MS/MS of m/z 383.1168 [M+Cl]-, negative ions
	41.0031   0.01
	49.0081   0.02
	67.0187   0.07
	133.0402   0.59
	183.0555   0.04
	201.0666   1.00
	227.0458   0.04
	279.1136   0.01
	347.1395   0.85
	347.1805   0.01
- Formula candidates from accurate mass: C21H20N2O3 (0.0 ppm), C9H20F4N8S (+1.8 ppm), C15H26Cl2N4O (-2.8 ppm), C18H21FN2O4 (-3.3 ppm); 31 CHNOPSFCl formulas within 5 ppm
- Formula: C21H20N2O3
- Which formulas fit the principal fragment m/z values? 347.1395 C21H19N2O3-; 201.0666 C11H9N2O2-; 133.0402 C7H5N2O-
- Ring/double-bond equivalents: 13
- Identify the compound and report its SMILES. c1cccc(NC(=O)C(CC)c2ccccc2)c1NC(=O)c1ccco1
- Putative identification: N-{2-[(2-phenylbutanoyl)amino]phenyl}-2-furamide
- Which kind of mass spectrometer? Orbitrap ID-X, MSn scans merged into one pseudo-MS2
- Collision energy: merged NCE 15/20/40/60
